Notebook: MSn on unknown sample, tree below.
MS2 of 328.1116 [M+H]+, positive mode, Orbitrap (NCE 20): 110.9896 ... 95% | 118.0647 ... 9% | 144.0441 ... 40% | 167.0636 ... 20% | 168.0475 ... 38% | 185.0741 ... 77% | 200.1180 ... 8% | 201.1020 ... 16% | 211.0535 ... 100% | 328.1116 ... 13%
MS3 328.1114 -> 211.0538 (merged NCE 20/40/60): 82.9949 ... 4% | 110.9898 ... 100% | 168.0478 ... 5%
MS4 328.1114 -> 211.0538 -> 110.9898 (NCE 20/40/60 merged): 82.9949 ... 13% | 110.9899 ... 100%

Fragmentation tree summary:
C17H18N3O2S+ -(C8H7N)-> C9H11N2O2S+ -(C4H8N2O)-> C5H3OS+
1. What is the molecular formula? C17H17N3O2S
2. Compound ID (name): N-{3-[(thiophen-2-ylcarbonyl)amino]propyl}-1H-indole-2-carboxamide
3. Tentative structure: O=C(NCCCNC(=O)c1cccs1)c1cc2ccccc2[nH]1
